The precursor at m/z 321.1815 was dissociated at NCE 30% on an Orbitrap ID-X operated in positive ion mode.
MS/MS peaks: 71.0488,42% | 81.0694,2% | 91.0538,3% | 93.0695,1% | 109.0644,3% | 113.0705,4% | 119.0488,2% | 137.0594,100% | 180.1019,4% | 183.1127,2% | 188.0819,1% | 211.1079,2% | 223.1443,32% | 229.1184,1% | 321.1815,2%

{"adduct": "[M+H]+", "formula": "C17H24N2O4", "groups": "amide, piperazine, furan", "smiles": "CC(C)c1ccoc1C(=O)N1CCN(C(=O)C2CCCO2)CC1"}
